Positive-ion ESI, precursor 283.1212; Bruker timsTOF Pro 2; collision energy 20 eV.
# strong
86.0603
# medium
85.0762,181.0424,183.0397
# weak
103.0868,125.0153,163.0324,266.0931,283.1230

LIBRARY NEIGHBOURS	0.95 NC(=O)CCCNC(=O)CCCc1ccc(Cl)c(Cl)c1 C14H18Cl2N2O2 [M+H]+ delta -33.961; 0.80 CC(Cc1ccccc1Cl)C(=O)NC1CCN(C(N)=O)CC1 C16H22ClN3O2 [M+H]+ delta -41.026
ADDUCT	[M+H]+
FORMULA	C14H19ClN2O2
DIAGNOSTIC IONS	125.0153 = chlorobenzyl
GROUPS	amide, benzene ring, aryl chloride
NAME	4-[4-(4-chlorophenyl)butanamido]butanamide
SMILES	NC(=O)CCCNC(=O)CCCc1ccc(Cl)cc1
